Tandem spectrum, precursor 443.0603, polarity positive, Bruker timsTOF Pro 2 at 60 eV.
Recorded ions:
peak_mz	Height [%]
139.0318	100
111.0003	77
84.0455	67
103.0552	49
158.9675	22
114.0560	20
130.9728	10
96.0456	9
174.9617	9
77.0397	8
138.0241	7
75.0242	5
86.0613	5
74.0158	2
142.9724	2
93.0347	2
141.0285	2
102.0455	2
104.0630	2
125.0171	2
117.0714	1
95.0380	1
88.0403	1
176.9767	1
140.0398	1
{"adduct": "[M+H]+", "neutral_mass": "442.0521", "diagnostic_ions": "77.0397 = phenyl", "formula": "C19H20Cl2N2O4S", "rdbe": "10", "smiles": "O=C(NCCc1ccc(Cl)cc1)C1CN(S(=O)(=O)c2ccccc2Cl)CCO1"}
